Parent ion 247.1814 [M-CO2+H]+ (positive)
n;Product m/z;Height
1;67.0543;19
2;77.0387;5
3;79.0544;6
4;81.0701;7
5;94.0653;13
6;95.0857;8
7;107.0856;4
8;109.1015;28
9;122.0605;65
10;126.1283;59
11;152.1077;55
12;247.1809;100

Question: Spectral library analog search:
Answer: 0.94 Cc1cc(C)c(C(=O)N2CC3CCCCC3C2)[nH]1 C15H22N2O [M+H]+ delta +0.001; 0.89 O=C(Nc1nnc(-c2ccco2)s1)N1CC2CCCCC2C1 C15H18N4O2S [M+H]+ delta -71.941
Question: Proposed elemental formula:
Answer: C16H22N2O3
Question: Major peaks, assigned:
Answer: 152.1077 C9H14NO+, 126.1283 C8H16N+, 122.0605 C7H8NO+, 109.1015 C8H13+, 67.0543 C5H7+
Question: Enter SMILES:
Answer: Cc1onc(C2CC2)c1C(=O)N1CCOC(C2CCC2)C1
Question: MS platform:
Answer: Bruker timsTOF Pro 2
Question: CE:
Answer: stepped 20/40/60 eV
Question: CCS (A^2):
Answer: 159.7
